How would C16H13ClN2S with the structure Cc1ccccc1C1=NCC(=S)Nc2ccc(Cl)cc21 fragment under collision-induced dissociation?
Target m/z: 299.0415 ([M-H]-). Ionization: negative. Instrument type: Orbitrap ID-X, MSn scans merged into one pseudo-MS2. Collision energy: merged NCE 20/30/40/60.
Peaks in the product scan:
strong (>30%): 272.0305
medium (5-30%): 240.0584 255.9993 271.0228 299.0415
weak (<5%): 57.9755 180.9758 236.0539
